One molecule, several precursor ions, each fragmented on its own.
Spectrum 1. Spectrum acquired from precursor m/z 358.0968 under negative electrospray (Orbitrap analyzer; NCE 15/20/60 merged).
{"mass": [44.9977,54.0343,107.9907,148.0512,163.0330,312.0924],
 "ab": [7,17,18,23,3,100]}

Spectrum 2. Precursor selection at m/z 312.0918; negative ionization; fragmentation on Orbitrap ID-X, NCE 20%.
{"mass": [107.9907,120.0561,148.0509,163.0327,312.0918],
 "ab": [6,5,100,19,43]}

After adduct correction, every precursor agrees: 313.0986 from 358.0968 as [M+HCOO]-, 313.0991 from 312.0918 as [M-H]-.
1. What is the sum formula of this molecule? C15H15N5OS
2. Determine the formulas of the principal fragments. from the [M+HCOO]- precursor, 312.0924 C15H14N5OS-; 148.0512 C7H6N3O-
3. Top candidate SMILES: n1c(-c2cccs2)cc(C(=O)NCc2cc(C)ncn2)n1C
